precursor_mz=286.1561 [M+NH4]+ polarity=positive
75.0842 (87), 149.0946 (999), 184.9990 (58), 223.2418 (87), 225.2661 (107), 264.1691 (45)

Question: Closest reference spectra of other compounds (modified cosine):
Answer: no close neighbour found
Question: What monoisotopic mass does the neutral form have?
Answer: 268.1212
Question: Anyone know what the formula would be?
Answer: C16H16N2O2
Question: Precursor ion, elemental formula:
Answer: C16H20N3O2+
Question: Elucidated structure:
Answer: CCCOc1ccc(Cn2cccc(C#N)c2=O)cc1
Question: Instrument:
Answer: Bruker timsTOF Pro 2
Question: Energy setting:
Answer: 20 eV
